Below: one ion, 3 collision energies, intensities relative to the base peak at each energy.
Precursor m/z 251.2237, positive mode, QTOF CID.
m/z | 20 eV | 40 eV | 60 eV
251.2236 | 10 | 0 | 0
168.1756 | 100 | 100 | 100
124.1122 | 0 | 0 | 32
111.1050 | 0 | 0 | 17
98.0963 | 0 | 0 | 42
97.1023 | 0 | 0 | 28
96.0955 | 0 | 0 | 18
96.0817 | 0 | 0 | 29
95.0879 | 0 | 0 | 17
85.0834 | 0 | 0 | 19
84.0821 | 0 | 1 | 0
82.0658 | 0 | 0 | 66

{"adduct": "[M+H]+", "fragments": "168.1756 C11H22N+; 124.1122 C8H14N+; 111.1050 C7H13N+; 98.0963 C6H12N+; 97.1023 C7H13+; 96.0817 C6H10N+; 82.0658 C5H8N+", "formula": "C14H26N4", "name": "4,4-diethyl-1-[(1-methyl-1H-1,2,4-triazol-5-yl)methyl]azepane", "smiles": "CCC1(CC)CCCN(Cc2ncnn2C)CC1"}
